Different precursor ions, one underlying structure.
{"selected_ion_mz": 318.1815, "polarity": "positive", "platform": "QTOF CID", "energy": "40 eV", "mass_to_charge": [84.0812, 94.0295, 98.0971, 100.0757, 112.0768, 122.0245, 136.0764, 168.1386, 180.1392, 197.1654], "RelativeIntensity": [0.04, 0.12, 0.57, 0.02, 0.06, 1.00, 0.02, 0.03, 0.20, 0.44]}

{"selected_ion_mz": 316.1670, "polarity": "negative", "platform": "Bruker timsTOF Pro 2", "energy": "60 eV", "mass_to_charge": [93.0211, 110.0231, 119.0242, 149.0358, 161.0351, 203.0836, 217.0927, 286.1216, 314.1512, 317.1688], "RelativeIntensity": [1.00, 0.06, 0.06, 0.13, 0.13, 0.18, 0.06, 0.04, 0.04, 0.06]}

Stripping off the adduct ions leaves 317.1742 from 318.1815 as [M+H]+, 317.1743 from 316.1670 as [M-H]-.
Question: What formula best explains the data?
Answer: C17H23N3O3
Question: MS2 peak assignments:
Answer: from the [M-H]- precursor, 203.0836 C11H11N2O2-; 161.0351 C8H5N2O2-; 149.0358 C7H5N2O2-; 119.0242 C6H3N2O-; 93.0211 C5H3NO-
Question: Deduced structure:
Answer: O=C1CCCCN1CC1CCN(C(=O)c2ccc(O)nc2)CC1
